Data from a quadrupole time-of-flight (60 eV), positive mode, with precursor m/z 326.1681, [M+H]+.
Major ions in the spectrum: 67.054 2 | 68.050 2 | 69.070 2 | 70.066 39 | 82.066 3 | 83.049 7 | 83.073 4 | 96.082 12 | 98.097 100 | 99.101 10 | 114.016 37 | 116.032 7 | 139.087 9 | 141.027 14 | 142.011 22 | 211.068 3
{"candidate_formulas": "C16H21F2N3O2 (+2.0 ppm), C21H24ClN (+3.4 ppm), C12H28N3O3PS (+5.9 ppm), C9H18F3N9O (+6.7 ppm), C11H24FN5O3S (+7.5 ppm); 29 CHNOPSFCl formulas within 10 ppm", "formula": "C16H21F2N3O2", "fragments": "114.016 C5H2F2N+, 98.097 C6H12N+, 70.066 C4H8N+", "smiles": "O=C(NC1CCN(CC2CCOC2)CC1)c1ncc(F)cc1F"}
